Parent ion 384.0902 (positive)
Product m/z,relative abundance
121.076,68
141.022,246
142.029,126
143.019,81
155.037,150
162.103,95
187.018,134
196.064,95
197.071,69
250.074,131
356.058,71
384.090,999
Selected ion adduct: [M+H]+
Which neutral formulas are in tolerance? C15H18ClN5O3S (+2.7 ppm), C16H18F5NS2 (+7.4 ppm), C17H21NO5S2 (-8.3 ppm); 158 CHNOPSFCl formulas within 10 ppm
Write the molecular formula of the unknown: C15H18ClN5O3S
Which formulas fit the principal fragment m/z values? 356.058 C13H15ClN5O3S+; 196.064 C9H11ClN3+; 162.103 C9H12N3+; 155.037 C7H8ClN2+; 141.022 C6H6ClN2+; 121.076 C7H9N2+
Neutral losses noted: C2H4 (ethylene) to 356.058
In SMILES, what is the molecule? O=S(=O)(c1cnn2c1OCCC2)N1CCN(c2ccncc2Cl)CC1
Instrument: Bruker timsTOF Pro 2
Energy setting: stepped 20/40/60 eV
Collision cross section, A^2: 186.3
